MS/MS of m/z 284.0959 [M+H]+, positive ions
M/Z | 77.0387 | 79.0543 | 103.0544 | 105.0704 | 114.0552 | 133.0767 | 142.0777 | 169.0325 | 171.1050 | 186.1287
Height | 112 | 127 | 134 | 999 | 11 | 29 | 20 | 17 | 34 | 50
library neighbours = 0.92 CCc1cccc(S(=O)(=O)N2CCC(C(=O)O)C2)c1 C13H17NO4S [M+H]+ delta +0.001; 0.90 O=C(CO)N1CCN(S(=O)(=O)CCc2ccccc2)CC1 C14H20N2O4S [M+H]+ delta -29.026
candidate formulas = C14H13N5S (-1.9 ppm), C13H17NO4S (+2.8 ppm), C8H18ClN5O2S (+5.8 ppm), C8H15F2N5O2S (-10.0 ppm); 26 CHNOPSFCl formulas within 10 ppm
formula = C13H17NO4S
fragments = 105.0704 C8H9+; 103.0544 C8H7+; 77.0387 C6H5+
name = 1-(3,4-dimethylbenzenesulfonyl)pyrrolidine-3-carboxylic acid
smiles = Cc1ccc(S(=O)(=O)N2CCC(C(=O)O)C2)cc1C
instrument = Bruker timsTOF Pro 2
collision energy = 40 eV
ccs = 161.0
